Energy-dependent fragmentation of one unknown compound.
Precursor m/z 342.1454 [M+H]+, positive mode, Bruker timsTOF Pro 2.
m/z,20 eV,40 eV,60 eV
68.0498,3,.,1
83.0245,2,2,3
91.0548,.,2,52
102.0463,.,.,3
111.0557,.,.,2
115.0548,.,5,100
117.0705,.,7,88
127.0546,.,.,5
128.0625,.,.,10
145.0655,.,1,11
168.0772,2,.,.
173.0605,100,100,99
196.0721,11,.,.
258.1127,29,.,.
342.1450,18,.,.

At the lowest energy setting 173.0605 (C11H9O2+) is the base peak; at the highest, 115.0548 (C9H7+) is.
- Assign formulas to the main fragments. 258.1127 C15H16NO3+; 196.0721 C8H10N3O3+; 173.0605 C11H9O2+; 145.0655 C10H9O+; 117.0705 C9H9+; 115.0548 C9H7+
- Identify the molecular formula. C18H19N3O4
- Candidate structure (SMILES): Cc1noc(C2CC(O)CN2C(=O)c2oc3c(C)cccc3c2C)n1
